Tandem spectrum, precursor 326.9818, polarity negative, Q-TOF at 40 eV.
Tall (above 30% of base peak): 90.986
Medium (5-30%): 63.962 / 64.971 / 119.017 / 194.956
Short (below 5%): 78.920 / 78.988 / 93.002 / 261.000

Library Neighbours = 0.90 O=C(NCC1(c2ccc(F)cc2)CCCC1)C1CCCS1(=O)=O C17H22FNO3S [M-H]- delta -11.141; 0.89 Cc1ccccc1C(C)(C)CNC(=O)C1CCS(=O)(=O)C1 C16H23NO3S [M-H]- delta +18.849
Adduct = [M-H]-
Formula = C12H13BrN2O2S
Smiles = N#Cc1cc(Br)ccc1NCC1CCCS1(=O)=O
Name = 5-bromo-2-{[(1,1-dioxo-1lambda6-thiolan-2-yl)methyl]amino}benzonitrile
